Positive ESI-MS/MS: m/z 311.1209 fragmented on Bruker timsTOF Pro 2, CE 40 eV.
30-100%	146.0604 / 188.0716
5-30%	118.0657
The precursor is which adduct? [M+H]+. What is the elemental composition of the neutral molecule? C15H16F2N2O3. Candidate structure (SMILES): FC(F)OC1CN(C(=O)c2ccc3c(c2)CCN3C(C)=O)C1. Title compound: 1-{5-[3-(difluoromethoxy)azetidine-1-carbonyl]-2,3-dihydro-1H-indol-1-yl}ethan-1-one.
